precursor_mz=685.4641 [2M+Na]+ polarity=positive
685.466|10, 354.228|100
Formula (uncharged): C18H29N5O
Composition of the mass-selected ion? C36H58N10NaO2+
Instrument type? Bruker timsTOF Pro 2
CE: 20/40/60 eV combined
Collision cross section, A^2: 286.0
